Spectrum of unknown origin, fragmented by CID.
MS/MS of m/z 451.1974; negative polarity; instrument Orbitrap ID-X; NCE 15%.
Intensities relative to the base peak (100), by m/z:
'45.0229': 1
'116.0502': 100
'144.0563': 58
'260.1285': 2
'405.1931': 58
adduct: [M+HCOO]-
neutral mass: 406.2005
fragments: 405.1931 C23H25N4O3-, 144.0563 C8H6N3-, 116.0502 C8H6N-
formula: C23H26N4O3
groups: ester, ketone, benzene ring
smiles: CCOC(=O)C1=C(C)NC2=C(C(=O)CC(C)(C)C2)C1c1cn(-c2ccccc2)nn1
